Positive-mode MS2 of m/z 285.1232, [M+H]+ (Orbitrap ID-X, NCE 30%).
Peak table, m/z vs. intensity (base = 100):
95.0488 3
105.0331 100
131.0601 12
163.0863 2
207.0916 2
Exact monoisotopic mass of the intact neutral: 284.1161. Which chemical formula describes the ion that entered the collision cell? C16H17N2O3+. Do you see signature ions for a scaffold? 105.0331 = benzoyl. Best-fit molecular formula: C16H16N2O3. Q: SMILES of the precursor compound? COCC(=O)Nc1ccccc1NC(=O)c1ccccc1.
